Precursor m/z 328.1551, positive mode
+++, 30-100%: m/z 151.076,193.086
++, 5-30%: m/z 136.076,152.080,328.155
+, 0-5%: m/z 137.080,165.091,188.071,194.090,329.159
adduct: [M+H]+
candidate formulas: C11H23ClFN5O3 (+1.5 ppm), C19H21NO4 (+2.3 ppm), C9H19F2N7O4 (+3.6 ppm), C17H26FNS2 (-3.8 ppm); 38 CHNOPSFCl formulas within 10 ppm
formula: C19H21NO4
smiles: C(=O)(CCc1ccc(OC)c(OC)c1)N1CCOc2ccccc21
instrument: Bruker timsTOF Pro 2
collision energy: 20 eV
ccs: 180.1
